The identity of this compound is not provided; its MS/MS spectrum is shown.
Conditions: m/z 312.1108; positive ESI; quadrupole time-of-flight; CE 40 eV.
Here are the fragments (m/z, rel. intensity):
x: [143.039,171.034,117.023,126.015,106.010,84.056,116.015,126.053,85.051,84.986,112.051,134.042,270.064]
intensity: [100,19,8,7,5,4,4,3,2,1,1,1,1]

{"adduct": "[M+H]+", "formula": "C10H16F3N5OS", "smiles": "CC(Sc1nnc(N)n1C(C)C)C(=O)NCC(F)(F)F"}
